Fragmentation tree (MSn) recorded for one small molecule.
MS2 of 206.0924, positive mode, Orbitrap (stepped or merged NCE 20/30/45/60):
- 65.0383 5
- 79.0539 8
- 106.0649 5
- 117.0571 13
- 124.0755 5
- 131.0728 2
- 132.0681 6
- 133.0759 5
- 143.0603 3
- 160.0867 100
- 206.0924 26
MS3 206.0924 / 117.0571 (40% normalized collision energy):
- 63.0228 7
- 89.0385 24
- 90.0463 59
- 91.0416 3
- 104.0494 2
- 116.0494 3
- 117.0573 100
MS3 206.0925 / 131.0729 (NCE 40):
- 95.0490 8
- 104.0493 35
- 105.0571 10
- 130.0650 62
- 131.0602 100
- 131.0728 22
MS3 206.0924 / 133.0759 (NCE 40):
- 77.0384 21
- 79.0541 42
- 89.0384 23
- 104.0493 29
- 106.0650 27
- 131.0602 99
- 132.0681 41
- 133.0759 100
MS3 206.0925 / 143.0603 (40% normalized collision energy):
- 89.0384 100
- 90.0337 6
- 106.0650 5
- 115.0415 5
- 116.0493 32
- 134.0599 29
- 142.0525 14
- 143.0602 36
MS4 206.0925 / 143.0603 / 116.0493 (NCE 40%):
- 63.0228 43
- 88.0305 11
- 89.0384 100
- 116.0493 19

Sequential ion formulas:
C10H12N3O2+, minus CH5NO2 gives C9H7N2+, minus CHN gives C8H6N+
{"adduct": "[M+H]+", "formula": "C10H11N3O2", "smiles": "Cc1cnc2c(c1)c(C)nn2CC(=O)O"}
